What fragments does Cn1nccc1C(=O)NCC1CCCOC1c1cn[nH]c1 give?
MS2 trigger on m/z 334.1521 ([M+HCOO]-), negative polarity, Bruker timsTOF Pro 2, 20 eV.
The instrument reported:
# HIGH [over 30%]
151.086 [C8H11N2O-], 288.146 [C14H18N5O2-]
# MID [5 to 30%]
124.051 [C5H6N3O-], 163.087 [C9H11N2O-]
CCS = 178.8
